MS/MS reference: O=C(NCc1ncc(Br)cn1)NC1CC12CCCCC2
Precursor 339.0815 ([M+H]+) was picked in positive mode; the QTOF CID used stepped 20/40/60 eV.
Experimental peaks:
92.037	6
109.064	5
109.102	11
116.934	10
126.129	74
143.945	23
158.956	16
170.956	71
187.982	100
188.966	5
213.962	59
339.082	6
